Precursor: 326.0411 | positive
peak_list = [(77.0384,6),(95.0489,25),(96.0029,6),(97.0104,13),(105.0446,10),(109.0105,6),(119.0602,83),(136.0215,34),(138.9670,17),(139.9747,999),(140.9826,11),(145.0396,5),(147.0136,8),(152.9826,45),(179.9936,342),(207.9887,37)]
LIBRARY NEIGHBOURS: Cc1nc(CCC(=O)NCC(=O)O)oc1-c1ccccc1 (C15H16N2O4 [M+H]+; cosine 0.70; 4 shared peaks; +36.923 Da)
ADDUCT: [M+H]+
CANDIDATE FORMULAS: C15H7N3O6 (+1.0 ppm), C16H11N3OS2 (-1.6 ppm), C8H17Cl2NO8 (+2.2 ppm), C9H8F4N5O2P (-4.2 ppm); 44 CHNOPSFCl formulas within 5 ppm
FORMULA: C16H11N3OS2
FRAGMENTS: 179.9936 C8H6NS2+; 119.0602 C7H7N2+
SMILES: c1ccc(-c2noc(Cc3nc(-c4cccs4)cs3)n2)cc1
INSTRUMENT: Orbitrap ID-X
COLLISION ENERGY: NCE 60%
